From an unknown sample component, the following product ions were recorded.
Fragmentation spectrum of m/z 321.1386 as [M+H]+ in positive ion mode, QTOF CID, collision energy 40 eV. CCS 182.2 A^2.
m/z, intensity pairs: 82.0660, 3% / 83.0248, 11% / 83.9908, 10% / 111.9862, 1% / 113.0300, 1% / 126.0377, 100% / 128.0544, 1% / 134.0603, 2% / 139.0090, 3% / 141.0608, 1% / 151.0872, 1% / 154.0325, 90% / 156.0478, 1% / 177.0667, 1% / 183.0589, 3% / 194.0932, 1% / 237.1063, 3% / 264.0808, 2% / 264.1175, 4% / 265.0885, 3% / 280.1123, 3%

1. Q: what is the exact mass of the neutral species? 320.1307
2. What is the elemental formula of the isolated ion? C15H21N4O2S+
3. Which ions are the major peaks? 154.0325 C7H8NOS+; 126.0377 C6H8NS+; 83.9908 C3H2NS+; 83.0248 C3H3N2O+
4. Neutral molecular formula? C15H20N4O2S
5. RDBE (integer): 8
6. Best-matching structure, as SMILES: Cc1noc(C2CCN(C(=O)c3cnc(C(C)C)s3)CC2)n1
